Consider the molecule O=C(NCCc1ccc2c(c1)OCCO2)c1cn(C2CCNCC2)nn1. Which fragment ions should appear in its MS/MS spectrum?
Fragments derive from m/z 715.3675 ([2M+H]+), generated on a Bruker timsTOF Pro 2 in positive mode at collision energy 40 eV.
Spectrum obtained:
82.0653 (206, C5H8N+), 84.0806 (999, C5H10N+), 151.0836 (100), 180.1014 (116, C10H14NO2+), 247.1075 (138)
CCS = 259.4
